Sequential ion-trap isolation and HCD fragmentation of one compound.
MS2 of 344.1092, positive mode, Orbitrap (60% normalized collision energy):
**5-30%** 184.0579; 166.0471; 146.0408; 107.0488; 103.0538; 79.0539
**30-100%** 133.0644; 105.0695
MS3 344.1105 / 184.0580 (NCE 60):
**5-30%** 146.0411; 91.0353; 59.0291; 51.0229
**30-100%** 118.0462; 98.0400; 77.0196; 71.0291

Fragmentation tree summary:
C16H17F3NO4+, minus C10H8O2 gives C6H9F3NO2+
Adduct: [M+H]+. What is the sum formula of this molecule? C16H16F3NO4. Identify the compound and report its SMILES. O=C(C1COc2ccccc2C1)N1CCC(C(=O)O)(C(F)(F)F)C1.
